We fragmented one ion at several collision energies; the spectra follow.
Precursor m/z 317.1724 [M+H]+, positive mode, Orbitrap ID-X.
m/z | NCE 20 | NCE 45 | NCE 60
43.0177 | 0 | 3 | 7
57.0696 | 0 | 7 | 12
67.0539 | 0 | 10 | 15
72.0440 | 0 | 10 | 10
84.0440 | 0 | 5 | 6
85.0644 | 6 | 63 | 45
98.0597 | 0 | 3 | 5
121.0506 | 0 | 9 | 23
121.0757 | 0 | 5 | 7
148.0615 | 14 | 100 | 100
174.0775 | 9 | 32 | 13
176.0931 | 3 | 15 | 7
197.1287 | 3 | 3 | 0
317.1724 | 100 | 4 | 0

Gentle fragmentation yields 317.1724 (C15H21N6O2+) as the main ion, while stronger fragmentation makes 148.0615 (C6H6N5+) the main ion.
Fragments	176.0931 C8H10N5+, 174.0775 C8H8N5+, 148.0615 C6H6N5+, 121.0506 C5H5N4+, 85.0644 C5H9O+, 72.0440 C3H6NO+, 67.0539 C5H7+, 57.0696 C4H9+
Formula	C15H20N6O2
Smiles	N1(c2ccc3nncn3n2)CC(N(C)C(=O)C2CCCCO2)C1
